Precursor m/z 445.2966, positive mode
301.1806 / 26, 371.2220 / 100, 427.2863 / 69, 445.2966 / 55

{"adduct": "[M+H-2H2O]+", "candidate_formulas": "C27H44O7 (+3.6 ppm), C22H42F2N4O5 (-3.9 ppm), C19H45N8O2PS (-4.0 ppm); 40 CHNOPSFCl formulas within 5 ppm", "formula": "C27H44O7", "np_class": "Terpenoids; Steroids; Ecdysteroids", "smiles": "CC(C)(O)CCC(O)C(C)(O)C1CCC2(O)C3=CC(=O)C4CC(O)C(O)CC4(C)C3CCC12C", "name": "20-HYDROXYECDYSONE", "reported_from": "Rhaponticum carthamoides, Ajuga reptans, Rhaponticum integrifolium, Spinacia oleracea and 95 more", "instrument": "Orbitrap ID-X", "collision_energy": "20% (normalized)"}
